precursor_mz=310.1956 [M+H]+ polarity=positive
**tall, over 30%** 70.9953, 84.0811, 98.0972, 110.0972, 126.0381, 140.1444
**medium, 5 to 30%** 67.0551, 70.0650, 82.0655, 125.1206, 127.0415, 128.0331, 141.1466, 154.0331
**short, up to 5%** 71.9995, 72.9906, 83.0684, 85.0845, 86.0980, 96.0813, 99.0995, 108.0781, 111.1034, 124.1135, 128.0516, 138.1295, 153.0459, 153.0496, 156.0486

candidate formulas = C16H27N3OS (+2.7 ppm), C13H25F2N3O3 (+6.2 ppm), C17H28NO2P (+8.3 ppm), C16H24FN3O2 (+9.9 ppm); 17 CHNOPSFCl formulas within 10 ppm
formula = C16H27N3OS
fragments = 140.1444 C9H18N+; 126.0381 C6H8NS+; 110.0972 C7H12N+; 98.0972 C6H12N+; 84.0811 C5H10N+
name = 2-(2-ethyl-1,3-thiazol-4-yl)-N-[1-(2-methylpropyl)piperidin-4-yl]acetamide
smiles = CCc1nc(CC(=O)NC2CCN(CC(C)C)CC2)cs1
instrument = Bruker timsTOF Pro 2
collision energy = 60 eV
ccs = 177.3
